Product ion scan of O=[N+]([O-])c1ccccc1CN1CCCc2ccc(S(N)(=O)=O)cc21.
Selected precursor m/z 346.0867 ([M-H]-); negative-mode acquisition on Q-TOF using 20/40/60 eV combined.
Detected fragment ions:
peak_mz,Relative intensity,ion
78.974,4.7,HNO2S-
79.981,7.6,H2NO2S-
131.073,6.0,
143.061,3.8,C9H7N2-
145.077,3.7,C9H9N2-
147.092,4.9,C9H11N2-
182.028,2.3,C8H8NO2S-
194.028,4.8,C9H8NO2S-
195.035,20.5,C9H9NO2S-
209.039,43.7,C9H9N2O2S-
211.055,100.0,C9H11N2O2S-
346.088,58.8,C16H16N3O4S-
